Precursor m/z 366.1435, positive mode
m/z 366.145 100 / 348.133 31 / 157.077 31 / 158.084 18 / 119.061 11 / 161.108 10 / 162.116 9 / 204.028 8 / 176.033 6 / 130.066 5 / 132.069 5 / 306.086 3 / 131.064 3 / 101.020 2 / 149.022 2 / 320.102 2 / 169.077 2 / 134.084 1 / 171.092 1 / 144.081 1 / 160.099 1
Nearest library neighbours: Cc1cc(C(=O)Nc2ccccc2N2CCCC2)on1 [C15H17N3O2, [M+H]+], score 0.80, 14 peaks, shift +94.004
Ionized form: [M+H]+
Candidate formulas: C16H23F3NO3P (-1.5 ppm), C14H24ClN3O6 (+2.4 ppm), C18H18F3N3O2 (+3.0 ppm), C16H23N5OS2 (+5.0 ppm); 88 CHNOPSFCl formulas within 10 ppm
Candidate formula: C18H18F3N3O2
Write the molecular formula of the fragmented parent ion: C18H19F3N3O2+
Which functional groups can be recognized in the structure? amide, aniline nitrogen, benzene ring, pyridine, pyrrolidine, trifluoromethyl
Structure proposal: O=C(Nc1ccccc1N1CCCC1)c1ccnc(OCC(F)(F)F)c1
Which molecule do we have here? N-[2-(pyrrolidin-1-yl)phenyl]-2-(2,2,2-trifluoroethoxy)pyridine-4-carboxamide
Instrument: Bruker timsTOF Pro 2
CE: 20/40/60 eV combined
CCS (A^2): 187.9
